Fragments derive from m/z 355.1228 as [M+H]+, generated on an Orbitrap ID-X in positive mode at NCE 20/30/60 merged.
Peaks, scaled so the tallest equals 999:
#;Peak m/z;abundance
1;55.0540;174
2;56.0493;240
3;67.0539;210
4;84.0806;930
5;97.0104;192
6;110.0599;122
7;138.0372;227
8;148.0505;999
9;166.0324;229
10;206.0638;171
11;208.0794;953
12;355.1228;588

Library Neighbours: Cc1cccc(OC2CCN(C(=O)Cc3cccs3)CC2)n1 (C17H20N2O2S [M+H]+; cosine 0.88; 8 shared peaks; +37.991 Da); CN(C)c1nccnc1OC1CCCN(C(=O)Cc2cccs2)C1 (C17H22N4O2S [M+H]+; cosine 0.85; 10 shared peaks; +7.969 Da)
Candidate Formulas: C18H18N4O2S (+1.3 ppm), C13H19ClN8S (+3.8 ppm), C11H22ClF3N2O5 (-4.0 ppm), C13H24ClF4O2P (+4.7 ppm); 45 CHNOPSFCl formulas within 5 ppm
Formula: C18H18N4O2S
Precursor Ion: C18H19N4O2S+
Fragments: 208.0794 C11H14NOS+, 166.0324 C8H8NOS+, 148.0505 C7H6N3O+, 84.0806 C5H10N+, 56.0493 C3H6N+
Diagnostic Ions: 84.0806 = tetrahydropyridinium (piperidine type)
Smiles: n1cccc2c(=O)n(C3CCN(C(=O)Cc4cccs4)CC3)cnc12
